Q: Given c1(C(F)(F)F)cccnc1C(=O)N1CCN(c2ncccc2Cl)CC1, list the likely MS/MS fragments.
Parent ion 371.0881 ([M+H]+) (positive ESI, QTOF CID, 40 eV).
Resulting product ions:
155.0374/100 C7H8ClN2+
146.0216/61 C6H3F3N+
173.0324/35 C7H4F3N2+
217.0584/32 C9H8F3N2O+
174.0164/21 C7H3F3NO+
243.0741/13 C11H10F3N2O+
181.0528/8 C9H10ClN2+
153.0250/6 C7H3F2N2+
119.0607/4 C7H7N2+
328.0462/4 C14H10ClF3N3O+
131.0239/3 C7H3N2O+
197.0527/3
128.0267/3
111.9952/3 C5H3ClN+
